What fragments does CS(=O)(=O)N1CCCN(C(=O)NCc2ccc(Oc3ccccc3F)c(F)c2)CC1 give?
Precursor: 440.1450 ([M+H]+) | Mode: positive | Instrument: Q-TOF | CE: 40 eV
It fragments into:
strong (>30%): 179.085 219.062
medium (5-30%): 101.108 191.067
weak (<5%): 99.092 126.079 171.061 205.065
